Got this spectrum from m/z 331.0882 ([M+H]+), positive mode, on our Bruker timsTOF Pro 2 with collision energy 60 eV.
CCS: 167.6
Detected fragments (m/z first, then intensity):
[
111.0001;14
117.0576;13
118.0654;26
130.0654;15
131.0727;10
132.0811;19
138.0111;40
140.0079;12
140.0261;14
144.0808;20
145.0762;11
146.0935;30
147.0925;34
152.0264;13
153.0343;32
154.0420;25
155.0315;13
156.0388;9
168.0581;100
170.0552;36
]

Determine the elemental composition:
C14H19ClN2O3S
Best-matching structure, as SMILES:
O=S(=O)(C1COC1)N1CCCN(c2ccccc2Cl)CC1
